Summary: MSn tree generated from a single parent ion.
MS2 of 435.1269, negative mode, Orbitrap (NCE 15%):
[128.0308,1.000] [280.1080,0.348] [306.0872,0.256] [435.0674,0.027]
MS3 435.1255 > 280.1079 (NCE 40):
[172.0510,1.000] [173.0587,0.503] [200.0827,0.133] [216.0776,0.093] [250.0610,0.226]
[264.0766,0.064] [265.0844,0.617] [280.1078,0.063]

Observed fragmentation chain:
C23H17F2N4O3- -(C7H3F2NO)-> C16H14N3O2-
Adduct	[M-H]-
Formula	C23H18F2N4O3
Smiles	Fc1ccc(F)cc1NC(=O)Nc1ccc2nc(C)n(-c3ccc(OC)cc3)c(=O)c2c1
Name	1-(2,5-Difluorophenyl)-3-(3-(4-methoxyphenyl)-2-methyl-4-oxo-3,4-dihydroquinazolin-6-yl)urea
